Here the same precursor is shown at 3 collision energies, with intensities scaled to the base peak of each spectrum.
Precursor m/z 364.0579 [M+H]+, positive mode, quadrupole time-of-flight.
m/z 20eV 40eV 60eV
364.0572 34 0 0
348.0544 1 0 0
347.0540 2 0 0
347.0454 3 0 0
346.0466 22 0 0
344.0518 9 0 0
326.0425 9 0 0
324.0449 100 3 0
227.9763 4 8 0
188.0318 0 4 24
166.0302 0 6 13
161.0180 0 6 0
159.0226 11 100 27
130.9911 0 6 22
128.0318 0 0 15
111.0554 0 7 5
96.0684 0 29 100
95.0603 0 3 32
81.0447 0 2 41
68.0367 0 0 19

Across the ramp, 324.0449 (C13H11FN3O4S+) is the base peak at the low end and 96.0684 (C5H8N2+) at the high end.
formula: C13H12F3N3O4S
smiles: CCn1cc(S(=O)(=O)Nc2ccc(C(=O)O)c(C(F)(F)F)c2)cn1
